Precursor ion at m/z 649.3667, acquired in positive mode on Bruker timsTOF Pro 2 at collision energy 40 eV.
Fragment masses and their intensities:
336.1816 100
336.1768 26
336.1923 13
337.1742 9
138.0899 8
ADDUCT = [2M+Na]+
FORMULA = C17H23N5O
SMILES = c1cccc(CC2(NC(=O)NCc3ncnn3C)CCCC2)c1
